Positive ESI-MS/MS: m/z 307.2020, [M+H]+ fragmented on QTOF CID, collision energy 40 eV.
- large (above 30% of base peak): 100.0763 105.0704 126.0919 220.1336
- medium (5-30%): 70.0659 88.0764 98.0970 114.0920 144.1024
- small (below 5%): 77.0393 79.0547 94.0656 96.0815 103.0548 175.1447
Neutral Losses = C4H9NO (morpholine) to 220.1336
Formula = C17H26N2O3
Name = N-[2-hydroxy-3-(morpholin-4-yl)propyl]-N-methyl-2-(3-methylphenyl)acetamide
Smiles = Cc1cccc(CC(=O)N(C)CC(O)CN2CCOCC2)c1
